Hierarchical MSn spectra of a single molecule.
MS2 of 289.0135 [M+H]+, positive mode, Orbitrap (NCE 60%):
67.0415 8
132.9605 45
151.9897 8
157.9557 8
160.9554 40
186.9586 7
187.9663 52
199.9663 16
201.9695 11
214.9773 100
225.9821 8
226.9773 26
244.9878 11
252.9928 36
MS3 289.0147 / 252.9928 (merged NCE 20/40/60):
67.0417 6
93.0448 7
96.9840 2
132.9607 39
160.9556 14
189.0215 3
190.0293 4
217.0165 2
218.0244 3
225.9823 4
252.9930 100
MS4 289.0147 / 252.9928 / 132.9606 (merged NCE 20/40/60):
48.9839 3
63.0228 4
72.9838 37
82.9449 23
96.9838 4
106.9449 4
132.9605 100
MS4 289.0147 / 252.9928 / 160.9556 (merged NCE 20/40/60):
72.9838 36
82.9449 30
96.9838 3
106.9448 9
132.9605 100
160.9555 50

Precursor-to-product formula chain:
C11H11Cl2N2O3+, minus H4O2 gives C11H7Cl2N2O+
1. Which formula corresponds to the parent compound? C11H10Cl2N2O3
2. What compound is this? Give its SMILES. OC1CN(c2nc3cc(Cl)cc(Cl)c3o2)CC1O
3. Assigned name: 1-(5,7-dichloro-1,3-benzoxazol-2-yl)pyrrolidine-3,4-diol
